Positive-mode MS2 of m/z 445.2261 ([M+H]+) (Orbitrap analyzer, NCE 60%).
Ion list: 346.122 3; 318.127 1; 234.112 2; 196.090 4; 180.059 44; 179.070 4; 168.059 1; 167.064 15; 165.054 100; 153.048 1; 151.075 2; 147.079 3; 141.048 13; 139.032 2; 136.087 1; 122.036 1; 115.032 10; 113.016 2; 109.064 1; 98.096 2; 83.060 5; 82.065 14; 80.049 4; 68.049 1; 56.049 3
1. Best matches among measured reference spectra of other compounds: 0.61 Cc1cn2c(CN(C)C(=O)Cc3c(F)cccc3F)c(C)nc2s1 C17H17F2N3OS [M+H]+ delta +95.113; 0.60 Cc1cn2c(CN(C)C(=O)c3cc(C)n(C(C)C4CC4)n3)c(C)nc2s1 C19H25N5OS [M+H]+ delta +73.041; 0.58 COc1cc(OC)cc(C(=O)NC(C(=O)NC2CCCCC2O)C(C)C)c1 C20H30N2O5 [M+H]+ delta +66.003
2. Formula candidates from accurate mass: C13H30F2N10O3S (-0.7 ppm), C23H32N4O3S (-1.5 ppm), C23H30ClFN6 (-3.7 ppm); 70 CHNOPSFCl formulas within 5 ppm
3. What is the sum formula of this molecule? C23H32N4O3S
4. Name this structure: 1-(2,4-DIMETHOXYBENZOYL)-4-{4-[(4-METHYLPIPERIDIN-1-YL)METHYL]-1,3-THIAZOL-2-YL}PIPERAZINE
5. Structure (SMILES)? COc1ccc(C(=O)N2CCN(c3nc(CN4CCC(C)CC4)cs3)CC2)c(OC)c1
